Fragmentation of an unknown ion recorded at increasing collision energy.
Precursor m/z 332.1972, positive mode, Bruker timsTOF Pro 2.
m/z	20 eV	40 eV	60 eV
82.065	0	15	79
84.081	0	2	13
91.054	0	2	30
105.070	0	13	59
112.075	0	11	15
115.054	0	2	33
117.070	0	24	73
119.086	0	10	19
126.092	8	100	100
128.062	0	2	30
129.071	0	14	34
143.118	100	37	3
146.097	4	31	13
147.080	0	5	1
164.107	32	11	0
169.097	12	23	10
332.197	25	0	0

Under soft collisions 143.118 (C7H15N2O+) leads; under hard collisions 126.092 (C7H12NO+) leads.
1. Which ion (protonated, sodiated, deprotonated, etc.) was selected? [M+H]+
2. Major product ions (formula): 169.097 C8H13N2O2+; 164.107 C10H14NO+; 146.097 C10H12N+; 143.118 C7H15N2O+; 129.071 C10H9+; 128.062 C10H8+; 126.092 C7H12NO+; 119.086 C9H11+
3. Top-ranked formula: C18H25N3O3
4. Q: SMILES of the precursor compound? CN1CCC(CNC(=O)NCC2Cc3ccccc3CO2)CC1=O
